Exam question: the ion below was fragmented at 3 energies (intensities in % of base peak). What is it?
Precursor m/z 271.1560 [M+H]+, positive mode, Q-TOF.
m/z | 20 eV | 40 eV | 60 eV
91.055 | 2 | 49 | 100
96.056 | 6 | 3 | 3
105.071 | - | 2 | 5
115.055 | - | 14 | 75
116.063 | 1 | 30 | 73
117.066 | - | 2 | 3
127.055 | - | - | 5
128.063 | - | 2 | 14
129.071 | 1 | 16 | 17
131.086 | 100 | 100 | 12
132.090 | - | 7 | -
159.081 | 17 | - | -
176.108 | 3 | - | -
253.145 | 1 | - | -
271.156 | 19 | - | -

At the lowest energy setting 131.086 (C10H11+) is the base peak; at the highest, 91.055 (C7H7+) is.
formula: C15H18N4O
smiles: Cc1cccc(C2(C(=O)NC(C)c3nc[nH]n3)CC2)c1
name: 1-(3-methylphenyl)-N-[1-(1H-1,2,4-triazol-3-yl)ethyl]cyclopropane-1-carboxamide
